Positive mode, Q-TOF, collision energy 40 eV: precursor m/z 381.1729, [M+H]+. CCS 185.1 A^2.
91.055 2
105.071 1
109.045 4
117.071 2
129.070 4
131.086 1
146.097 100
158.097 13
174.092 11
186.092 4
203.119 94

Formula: C21H21FN4O2
Fragments: 129.070 C10H9+; 109.045 C7H6F+
Groups: amide, tertiary amine, benzene ring, pyrrolidine, aryl fluoride
Name: 1-({3-[(4-fluorophenyl)methyl]-1,2,4-oxadiazol-5-yl}methyl)-3-phenylpyrrolidine-3-carboxamide
Smiles: NC(=O)C1(c2ccccc2)CCN(Cc2nc(Cc3ccc(F)cc3)no2)C1
